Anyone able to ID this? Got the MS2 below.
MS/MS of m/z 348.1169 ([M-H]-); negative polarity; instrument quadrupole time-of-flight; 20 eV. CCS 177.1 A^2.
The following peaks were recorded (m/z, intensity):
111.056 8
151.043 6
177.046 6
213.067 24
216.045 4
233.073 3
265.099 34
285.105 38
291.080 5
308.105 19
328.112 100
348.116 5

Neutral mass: 349.1238. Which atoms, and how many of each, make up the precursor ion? C17H16F2N3O3-. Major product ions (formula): 328.112 C17H15FN3O3-, 308.105 C17H14N3O3-, 291.080 C17H11N2O3-, 285.105 C16H14FN2O2-, 213.067 C12H9N2O2-, 151.043 C11H5N-, 111.056 C5H7N2O-. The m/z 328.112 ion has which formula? C17H15FN3O3-. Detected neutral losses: FH (hydrogen fluoride) to 328.112. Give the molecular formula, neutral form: C17H17F2N3O3. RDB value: 10. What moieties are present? amide, benzene ring, pyrrolidine, aryl fluoride. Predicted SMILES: NC(=O)C1CC(F)CN1C(=O)CCc1ncc(-c2ccccc2F)o1.
